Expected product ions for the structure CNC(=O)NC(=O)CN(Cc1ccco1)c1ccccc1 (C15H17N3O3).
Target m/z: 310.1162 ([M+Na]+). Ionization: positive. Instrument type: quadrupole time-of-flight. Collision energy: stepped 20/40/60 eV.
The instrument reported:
M/Z        Rel. Int.  ion
================================
81.0335    57         C5H5O+
123.0162   22         C3H4N2NaO2+
211.0533   2
229.0833   33
236.0694   39
253.0996   3
279.0748   97         C14H12N2NaO3+
310.1163   100        C15H17N3NaO3+
Collision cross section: 175.9
